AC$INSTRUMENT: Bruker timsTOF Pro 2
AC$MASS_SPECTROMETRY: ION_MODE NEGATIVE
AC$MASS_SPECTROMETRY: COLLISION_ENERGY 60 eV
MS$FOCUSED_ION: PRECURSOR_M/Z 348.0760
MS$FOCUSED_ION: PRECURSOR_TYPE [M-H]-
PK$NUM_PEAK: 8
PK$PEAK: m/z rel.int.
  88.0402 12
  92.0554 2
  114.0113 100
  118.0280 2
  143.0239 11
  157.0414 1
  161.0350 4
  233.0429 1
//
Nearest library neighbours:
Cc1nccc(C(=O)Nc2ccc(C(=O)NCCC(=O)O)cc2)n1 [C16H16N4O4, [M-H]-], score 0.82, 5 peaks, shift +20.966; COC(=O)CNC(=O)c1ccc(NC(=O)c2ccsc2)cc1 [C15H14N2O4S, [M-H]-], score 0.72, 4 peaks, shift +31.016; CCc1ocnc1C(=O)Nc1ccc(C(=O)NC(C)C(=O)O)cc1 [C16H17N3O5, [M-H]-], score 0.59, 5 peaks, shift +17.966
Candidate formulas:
C16H16ClN3O4 (+1.0 ppm), C10H17ClN7O3P (+3.9 ppm), C11H16FN5O5S (-6.7 ppm), C10H14F2N7O3P (-8.9 ppm); 96 CHNOPSFCl formulas within 10 ppm
Formula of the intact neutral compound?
C16H16ClN3O4
Structure, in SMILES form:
Cn1cc(Cl)cc1C(=O)Nc1ccc(C(=O)NCCC(=O)O)cc1
State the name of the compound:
3-{[4-(4-chloro-1-methyl-1H-pyrrole-2-amido)phenyl]formamido}propanoic acid
